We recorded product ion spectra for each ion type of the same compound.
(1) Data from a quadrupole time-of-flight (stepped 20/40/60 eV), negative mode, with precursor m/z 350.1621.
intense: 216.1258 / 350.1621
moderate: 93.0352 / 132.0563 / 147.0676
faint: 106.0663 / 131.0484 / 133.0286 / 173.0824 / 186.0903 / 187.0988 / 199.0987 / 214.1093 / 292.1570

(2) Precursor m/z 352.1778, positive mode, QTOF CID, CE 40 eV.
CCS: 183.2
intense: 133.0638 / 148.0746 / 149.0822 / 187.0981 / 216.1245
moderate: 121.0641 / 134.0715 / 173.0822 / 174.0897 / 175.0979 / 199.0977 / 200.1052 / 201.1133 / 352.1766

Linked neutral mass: 351.1694 from 350.1621 as [M-H]-; 351.1705 from 352.1778 as [M+H]+
FORMULA: C19H21N5O2
FRAGMENTS: from the [M-H]- precursor, 216.1258 C11H14N5-; 187.0988 C10H11N4-; 147.0676 C7H7N4-; 132.0563 C7H6N3-; 93.0352 C6H5O-
SMILES: Cc1cn2nc(NC3CCN(C(=O)COc4ccccc4)C3)ccc2n1
